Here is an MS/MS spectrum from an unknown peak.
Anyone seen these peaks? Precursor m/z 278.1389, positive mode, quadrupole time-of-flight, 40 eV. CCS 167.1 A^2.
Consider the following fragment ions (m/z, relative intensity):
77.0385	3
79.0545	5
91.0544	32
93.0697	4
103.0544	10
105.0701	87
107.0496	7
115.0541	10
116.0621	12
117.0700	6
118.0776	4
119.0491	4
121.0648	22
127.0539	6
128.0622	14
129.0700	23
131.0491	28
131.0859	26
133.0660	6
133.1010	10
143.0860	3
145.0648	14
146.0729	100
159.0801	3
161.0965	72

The [M+H]+ assignment implies a neutral mass of 278.1389 - 1.0073 = 277.1316 Da.
The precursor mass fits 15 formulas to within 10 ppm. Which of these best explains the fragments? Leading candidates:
C15H19NO4 +0.8 ppm, 99%
C9H20N5O3P +4.5 ppm, 89%
C8H16FN7O3 +6.3 ppm, 97%
C13H16FN5O -8.2 ppm, 99%
Candidate C15H19NO4 preferred (+0.8 ppm, RDBE 7); candidates such as C13H16FN5O achieve the same coverage only with more heteroatom kinds.
Annotated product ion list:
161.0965 C11H13O+, loss of C4H7NO3
146.0729 C10H10O+, loss of C5H10NO3
131.0859 C10H11+, loss of C5H9NO4
131.0491 C9H7O+, loss of C6H13NO3
129.0700 C10H9+, loss of C5H11NO4
105.0701 C8H9+, loss of C7H11NO4
91.0544 C7H7+, loss of C8H13NO4
Fragmentation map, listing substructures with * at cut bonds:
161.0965 *C1(c2ccc(C)c(OC)c2)CC1
131.0859 *c1cc(C2(*)CC2)ccc1C
129.0700 *c1cc(C2(*)CC2)ccc1C
91.0544 *c1ccc(C)c(*)c1
Answer: C15H19NO4, COC(=O)CNC(=O)C1(c2ccc(C)c(OC)c2)CC1
